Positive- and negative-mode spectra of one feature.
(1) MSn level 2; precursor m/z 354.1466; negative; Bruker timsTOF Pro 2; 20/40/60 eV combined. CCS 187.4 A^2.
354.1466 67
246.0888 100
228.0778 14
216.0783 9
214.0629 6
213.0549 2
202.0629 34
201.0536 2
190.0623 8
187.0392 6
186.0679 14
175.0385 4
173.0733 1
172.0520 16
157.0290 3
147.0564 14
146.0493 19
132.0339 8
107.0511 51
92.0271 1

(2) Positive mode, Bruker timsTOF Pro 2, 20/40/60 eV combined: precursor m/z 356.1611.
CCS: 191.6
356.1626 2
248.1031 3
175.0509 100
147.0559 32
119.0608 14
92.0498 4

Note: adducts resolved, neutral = 355.1539 from 354.1466 as [M-H]-; 355.1538 from 356.1611 as [M+H]+.
1. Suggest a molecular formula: C19H21N3O4
2. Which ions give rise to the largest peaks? from the [M-H]- precursor, 246.0888 C12H12N3O3-; 202.0629 C10H8N3O2-; 172.0520 C9H6N3O-; 146.0493 C8H6N2O-; 107.0511 C7H7O-
3. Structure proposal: Cc1cccc(OCC(O)CNC(=O)c2ccc3c(c2)[nH]c(=O)n3C)c1
